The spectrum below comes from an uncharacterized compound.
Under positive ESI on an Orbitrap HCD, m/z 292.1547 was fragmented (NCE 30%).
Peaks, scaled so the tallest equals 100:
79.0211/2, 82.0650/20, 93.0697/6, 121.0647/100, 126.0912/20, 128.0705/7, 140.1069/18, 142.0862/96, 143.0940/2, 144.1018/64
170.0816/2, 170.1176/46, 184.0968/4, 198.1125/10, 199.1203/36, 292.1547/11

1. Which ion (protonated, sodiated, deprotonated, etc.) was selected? [M+H]+
2. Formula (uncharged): C16H21NO4
3. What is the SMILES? C(=O)(C(C)Oc1ccccc1)N1CCC(CC(=O)O)CC1
